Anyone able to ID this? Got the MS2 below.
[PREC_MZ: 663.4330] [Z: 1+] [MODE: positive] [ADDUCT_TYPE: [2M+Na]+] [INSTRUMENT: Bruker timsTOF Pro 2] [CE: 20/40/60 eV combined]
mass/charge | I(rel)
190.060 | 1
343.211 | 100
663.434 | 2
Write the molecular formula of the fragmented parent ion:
C34H56N8NaO4+
Determine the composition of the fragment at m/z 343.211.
C17H28N4NaO2+
Which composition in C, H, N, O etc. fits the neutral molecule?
C17H28N4O2
RDBE:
6
Give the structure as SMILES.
Cc1noc(CCCNC(=O)N2CCC3(CCCCC3)CC2)n1
